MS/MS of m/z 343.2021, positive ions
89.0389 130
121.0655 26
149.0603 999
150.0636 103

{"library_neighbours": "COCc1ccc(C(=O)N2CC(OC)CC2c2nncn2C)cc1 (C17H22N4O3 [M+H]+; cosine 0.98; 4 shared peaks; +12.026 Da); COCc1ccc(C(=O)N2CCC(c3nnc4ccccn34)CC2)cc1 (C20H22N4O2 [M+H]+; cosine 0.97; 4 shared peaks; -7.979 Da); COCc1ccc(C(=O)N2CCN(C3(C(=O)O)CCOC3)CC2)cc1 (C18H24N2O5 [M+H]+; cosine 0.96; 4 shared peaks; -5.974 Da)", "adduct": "[M+H]+", "candidate_formulas": "C15H29F3N2OS (-1.3 ppm), C20H26N2O3 (+1.4 ppm), C18H31O4P (-3.4 ppm), C16H30F3O2P (+3.7 ppm), C13H31FN4OS2 (+7.3 ppm); 39 CHNOPSFCl formulas within 10 ppm", "formula": "C20H26N2O3", "groups": "amide; methoxy; tertiary amine; benzene ring; pyrrolidine; furan", "smiles": "COCc1ccc(C(=O)NCC(c2ccc(C)o2)N2CCCC2)cc1", "name": "4-(methoxymethyl)-N-[2-(5-methylfuran-2-yl)-2-(pyrrolidin-1-yl)ethyl]benzamide", "instrument": "Bruker timsTOF Pro 2", "collision_energy": "40 eV", "ccs": "189.1"}
